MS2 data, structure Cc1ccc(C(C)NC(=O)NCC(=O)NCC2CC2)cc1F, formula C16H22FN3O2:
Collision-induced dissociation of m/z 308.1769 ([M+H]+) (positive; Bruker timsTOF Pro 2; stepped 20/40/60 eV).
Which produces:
mz=129.103 ab=100
mz=137.078 ab=23
mz=72.082 ab=23
mz=115.049 ab=19
mz=91.056 ab=19
mz=115.054 ab=13
mz=117.070 ab=12
mz=75.057 ab=11
Ion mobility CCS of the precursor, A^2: 250.2
